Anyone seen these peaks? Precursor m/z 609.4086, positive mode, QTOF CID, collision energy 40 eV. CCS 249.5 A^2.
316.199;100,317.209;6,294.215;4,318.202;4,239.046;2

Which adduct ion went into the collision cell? [2M+Na]+. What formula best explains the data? C16H27N3O2. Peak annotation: 316.199 C16H27N3NaO2+. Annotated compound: N-(2,2,5,5-tetramethyloxolan-3-yl)-2-(1,3,5-trimethyl-1H-pyrazol-4-yl)acetamide. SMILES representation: C(=O)(Cc1c(C)nn(C)c1C)NC1CC(C)(C)OC1(C)C.
